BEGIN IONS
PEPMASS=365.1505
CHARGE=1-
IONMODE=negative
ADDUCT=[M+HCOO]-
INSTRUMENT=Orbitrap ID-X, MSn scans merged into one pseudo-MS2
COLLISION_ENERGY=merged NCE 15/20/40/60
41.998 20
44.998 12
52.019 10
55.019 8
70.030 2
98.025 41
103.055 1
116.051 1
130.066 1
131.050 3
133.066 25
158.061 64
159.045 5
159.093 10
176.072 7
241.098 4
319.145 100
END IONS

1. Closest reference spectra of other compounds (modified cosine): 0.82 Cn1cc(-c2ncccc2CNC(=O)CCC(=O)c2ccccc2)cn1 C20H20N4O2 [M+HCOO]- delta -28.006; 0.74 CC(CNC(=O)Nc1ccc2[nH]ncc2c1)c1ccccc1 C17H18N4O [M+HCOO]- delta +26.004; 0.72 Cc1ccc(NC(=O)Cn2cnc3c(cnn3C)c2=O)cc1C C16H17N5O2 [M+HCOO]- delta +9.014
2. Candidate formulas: C20H20N2O2 (-0.6 ppm), C17H24ClF3 (+1.4 ppm), C13H25F4O2P (-1.7 ppm), C14H25ClF4O (-2.2 ppm), C13H20N8S (-2.7 ppm); 18 CHNOPSFCl formulas within 5 ppm
3. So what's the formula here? C20H20N2O2
4. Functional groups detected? amide; ketone; benzene ring; indole
5. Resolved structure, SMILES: O=C(CCC(=O)c1ccccc1)NCCc1c[nH]c2ccccc12
6. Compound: N-[2-(1H-indol-3-yl)ethyl]-4-oxo-4-phenylbutanamide
